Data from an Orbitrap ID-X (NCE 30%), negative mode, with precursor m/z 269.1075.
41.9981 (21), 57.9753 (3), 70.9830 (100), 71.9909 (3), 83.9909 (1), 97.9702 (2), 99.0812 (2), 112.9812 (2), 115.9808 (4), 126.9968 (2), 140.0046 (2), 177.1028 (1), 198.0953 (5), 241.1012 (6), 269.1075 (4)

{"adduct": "[M-H]-", "neutral_mass": "270.1150", "formula": "C11H18N4O2S", "precursor_ion": "C11H17N4O2S-", "fragments": "41.9981 CNO-", "diagnostic_ions": "41.9981 = cyanate", "smiles": "CC(C)CC1COCCN1C(=O)Nc1cnns1"}
